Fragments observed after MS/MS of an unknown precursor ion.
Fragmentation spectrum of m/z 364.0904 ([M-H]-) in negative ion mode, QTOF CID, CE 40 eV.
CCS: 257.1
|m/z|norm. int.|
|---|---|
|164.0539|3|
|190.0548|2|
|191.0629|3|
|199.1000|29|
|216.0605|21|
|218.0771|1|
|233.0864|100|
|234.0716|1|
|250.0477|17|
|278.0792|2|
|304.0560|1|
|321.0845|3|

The [M-H]- assignment implies a neutral mass of 364.0904 + 1.0073 = 365.0977 Da.
Accurate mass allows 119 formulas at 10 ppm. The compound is C15H19N5O2S2 (-0.9 ppm, 9 rings plus double bonds).
Major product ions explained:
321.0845 C14H17N4OS2-, loss of isocyanic acid (CHNO)
250.0477 C11H12N3S2-, loss of C4H6N2O2
216.0605 C11H10N3S-, loss of C4H8N2O2S
Explained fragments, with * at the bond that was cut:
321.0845 *NC(=O)C(C)Sc1nc(N)c2c3c(sc2n1)CCCCC3
250.0477 *Sc1nc(N)c2c3c(sc2n1)CCCCC3
216.0605 *c1nc(N)c2c3c(sc2n1)CCCCC3
Correct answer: CC(Sc1nc(N)c2c3c(sc2n1)CCCCC3)C(=O)NC(N)=O with formula C15H19N5O2S2
Closely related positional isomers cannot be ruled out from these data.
